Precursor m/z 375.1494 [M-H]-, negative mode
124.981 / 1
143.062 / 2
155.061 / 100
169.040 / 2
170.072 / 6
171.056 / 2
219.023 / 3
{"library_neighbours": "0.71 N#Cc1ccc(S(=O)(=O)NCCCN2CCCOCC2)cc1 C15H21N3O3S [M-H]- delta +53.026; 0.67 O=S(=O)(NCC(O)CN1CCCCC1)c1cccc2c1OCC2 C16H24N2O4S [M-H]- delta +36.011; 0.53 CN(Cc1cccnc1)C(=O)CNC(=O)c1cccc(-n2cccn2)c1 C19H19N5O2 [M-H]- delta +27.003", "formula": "C18H24N4O3S", "fragments": "155.061 C10H7N2-", "rdbe": "9", "smiles": "CC1(C)COCCN1CCNS(=O)(=O)c1cnc(-c2ccccc2)nc1", "instrument": "Bruker timsTOF Pro 2", "collision_energy": "60 eV", "ccs": "195.6"}
